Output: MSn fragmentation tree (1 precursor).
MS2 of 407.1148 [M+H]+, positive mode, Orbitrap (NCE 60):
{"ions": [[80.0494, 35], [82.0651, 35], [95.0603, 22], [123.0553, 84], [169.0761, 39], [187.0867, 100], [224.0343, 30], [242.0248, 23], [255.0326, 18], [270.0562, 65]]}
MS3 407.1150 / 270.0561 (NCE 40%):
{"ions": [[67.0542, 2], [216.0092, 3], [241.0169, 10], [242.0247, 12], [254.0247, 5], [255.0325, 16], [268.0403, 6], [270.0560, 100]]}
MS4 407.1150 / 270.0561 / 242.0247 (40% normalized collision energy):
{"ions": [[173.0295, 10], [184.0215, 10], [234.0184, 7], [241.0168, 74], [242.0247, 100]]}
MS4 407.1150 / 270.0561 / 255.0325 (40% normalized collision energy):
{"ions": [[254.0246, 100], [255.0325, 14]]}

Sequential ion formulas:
C19H18F3N4OS+, minus C6H7N3O gives C13H11F3NS+, minus C2H4 gives C11H7F3NS+
C19H18F3N4OS+, minus C6H7N3O gives C13H11F3NS+, minus CH3 gives C12H8F3NS+
Question: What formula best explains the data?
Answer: C19H17F3N4OS
Question: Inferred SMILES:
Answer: N1(c2ccncc2C(N)=O)CCC(c2nc3cc(C(F)(F)F)ccc3s2)CC1
